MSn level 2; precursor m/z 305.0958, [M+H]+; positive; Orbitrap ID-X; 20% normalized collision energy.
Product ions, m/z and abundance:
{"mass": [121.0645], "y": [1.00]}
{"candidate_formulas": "C15H16N2O3S (+1.2 ppm), C15H14ClFN4 (-1.9 ppm), C12H20ClF3OS (+3.2 ppm), C10H23Cl2N2O2P (+3.6 ppm); 31 CHNOPSFCl formulas within 5 ppm", "formula": "C15H16N2O3S", "fragments": "121.0645 C8H9O+", "diagnostic_ions": "121.0645 = methoxybenzyl", "groups": "amide, methoxy, thioether, benzene ring, furan", "smiles": "COc1ccc(CSCC(=O)NN=Cc2ccco2)cc1", "name": "N'-(2-furylmethylene)-2-[(4-methoxybenzyl)sulfanyl]acetohydrazide"}
